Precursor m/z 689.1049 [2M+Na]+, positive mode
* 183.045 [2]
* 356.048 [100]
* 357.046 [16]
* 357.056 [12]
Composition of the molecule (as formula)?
C15H12FN3O3S
What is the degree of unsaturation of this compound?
11
Groups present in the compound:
sulfonamide, benzene ring, aryl fluoride
Proposed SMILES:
Cc1cc(F)cc(S(=O)(=O)Nc2nnc(-c3ccccc3)o2)c1
Instrument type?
Bruker timsTOF Pro 2
CE:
40 eV
Collision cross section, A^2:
259.7
